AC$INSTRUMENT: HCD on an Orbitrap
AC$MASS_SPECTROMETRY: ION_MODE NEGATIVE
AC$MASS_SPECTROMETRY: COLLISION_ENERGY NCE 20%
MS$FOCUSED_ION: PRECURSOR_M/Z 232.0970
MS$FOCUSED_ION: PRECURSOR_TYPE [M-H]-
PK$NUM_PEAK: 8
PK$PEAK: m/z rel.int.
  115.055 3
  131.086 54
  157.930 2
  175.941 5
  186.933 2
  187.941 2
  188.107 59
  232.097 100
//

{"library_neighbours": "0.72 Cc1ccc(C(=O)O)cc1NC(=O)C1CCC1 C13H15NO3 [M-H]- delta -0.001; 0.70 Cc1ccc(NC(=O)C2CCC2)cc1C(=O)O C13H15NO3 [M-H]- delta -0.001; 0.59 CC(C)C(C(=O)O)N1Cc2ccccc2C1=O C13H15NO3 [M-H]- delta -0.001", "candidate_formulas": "C8H16ClN5O (-0.3 ppm), C7H16N5O2P (+0.5 ppm), C8H15F4NO2 (+1.7 ppm), C11H17F2NS (-3.0 ppm), C13H15NO3 (-3.9 ppm); 6 CHNOPSFCl formulas within 5 ppm", "formula": "C13H15NO3", "fragments": "188.107 C12H14NO-; 131.086 C10H11-", "groups": "carboxylic acid, lactam, benzene ring", "smiles": "O=C1CCC(C(=O)O)C(c2ccccc2)N1C", "name": "1-methyl-6-oxo-2-phenylpiperidine-3-carboxylic acid"}
